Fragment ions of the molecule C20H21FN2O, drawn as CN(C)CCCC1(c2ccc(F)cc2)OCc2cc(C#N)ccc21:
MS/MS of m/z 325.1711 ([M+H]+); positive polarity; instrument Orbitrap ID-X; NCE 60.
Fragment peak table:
+++ (>30%): 109.0444
++ (5-30%): 58.0648	116.0490	166.0651	221.0634	227.0728	234.0706	246.0712	247.0784
